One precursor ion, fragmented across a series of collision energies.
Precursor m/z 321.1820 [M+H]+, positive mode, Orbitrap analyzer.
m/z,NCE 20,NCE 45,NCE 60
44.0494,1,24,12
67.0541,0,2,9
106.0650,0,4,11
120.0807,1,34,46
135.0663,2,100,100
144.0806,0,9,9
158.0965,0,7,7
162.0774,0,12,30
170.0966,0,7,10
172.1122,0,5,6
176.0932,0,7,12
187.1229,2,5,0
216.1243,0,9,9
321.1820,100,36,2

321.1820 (C18H21N6+) dominates at low energy and 135.0663 (C6H7N4+) at high energy.
Can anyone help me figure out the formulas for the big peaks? 176.0932 C8H10N5+, 162.0774 C7H8N5+, 135.0663 C6H7N4+, 120.0807 C8H10N+, 106.0650 C7H8N+, 44.0494 C2H6N+
What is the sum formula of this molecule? C18H20N6
Annotation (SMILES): Cn1ncc2c(N3CC4CN(c5ccccc5)CC4C3)ncnc21
